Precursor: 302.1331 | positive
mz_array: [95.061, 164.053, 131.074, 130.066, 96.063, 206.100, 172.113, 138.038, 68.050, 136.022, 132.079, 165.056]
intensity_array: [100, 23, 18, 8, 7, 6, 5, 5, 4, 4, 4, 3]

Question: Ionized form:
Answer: [M+H]+
Question: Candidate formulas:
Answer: C11H22F2NO4P (+1.2 ppm), C8H21ClFN7S (+2.2 ppm), C21H16FN (-2.8 ppm), C16H19N3OS (+3.1 ppm), C10H21F2N3O3S (-4.5 ppm); 31 CHNOPSFCl formulas within 10 ppm
Question: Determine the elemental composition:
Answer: C16H19N3OS
Question: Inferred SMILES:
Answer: CC1CCN(C(=O)C(C)n2cccn2)c2ccccc2S1
Question: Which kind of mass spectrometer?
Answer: Bruker timsTOF Pro 2
Question: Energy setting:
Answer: 40 eV
Question: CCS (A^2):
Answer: 164.8
